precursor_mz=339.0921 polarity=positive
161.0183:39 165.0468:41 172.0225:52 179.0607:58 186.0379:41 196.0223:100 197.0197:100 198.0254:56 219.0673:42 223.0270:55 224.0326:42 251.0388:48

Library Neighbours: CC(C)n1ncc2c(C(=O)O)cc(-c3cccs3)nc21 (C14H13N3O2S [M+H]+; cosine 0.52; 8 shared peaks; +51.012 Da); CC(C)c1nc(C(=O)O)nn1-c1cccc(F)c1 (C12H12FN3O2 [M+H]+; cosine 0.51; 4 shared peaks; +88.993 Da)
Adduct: [M+H]+
Formula: C17H14N4O2S
Fragments: 251.0388 C13H7N4S+
Smiles: c12cnn(C(C)C)c1nc(C=Cc1cc(C#N)cs1)cc2C(=O)O
Instrument: Bruker timsTOF Pro 2
Collision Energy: 60 eV
Ccs: 189.2
